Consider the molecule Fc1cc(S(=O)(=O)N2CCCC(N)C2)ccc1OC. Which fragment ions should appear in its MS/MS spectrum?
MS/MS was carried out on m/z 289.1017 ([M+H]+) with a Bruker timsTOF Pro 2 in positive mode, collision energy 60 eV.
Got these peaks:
mid: [141.035 125.040 97.045 75.023 74.015]
high: [110.017 95.029 77.039]
